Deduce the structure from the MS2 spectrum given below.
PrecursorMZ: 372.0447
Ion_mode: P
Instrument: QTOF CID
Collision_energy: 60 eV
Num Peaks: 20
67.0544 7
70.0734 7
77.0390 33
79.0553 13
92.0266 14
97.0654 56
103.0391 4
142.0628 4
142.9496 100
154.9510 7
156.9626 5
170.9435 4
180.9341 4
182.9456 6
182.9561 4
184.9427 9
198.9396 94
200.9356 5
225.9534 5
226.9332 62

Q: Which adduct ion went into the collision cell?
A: [M+H]+
Q: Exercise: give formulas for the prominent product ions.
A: 226.9332 C8H4BrO3+, 198.9396 C7H4BrO2+, 97.0654 C6H9O+, 92.0266 C6H4O+, 77.0390 C6H5+
Q: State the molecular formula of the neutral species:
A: C15H18BrNO5
Q: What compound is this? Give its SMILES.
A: COCC1(NC(=O)c2cc(Br)cc(C(=O)O)c2)CCOCC1
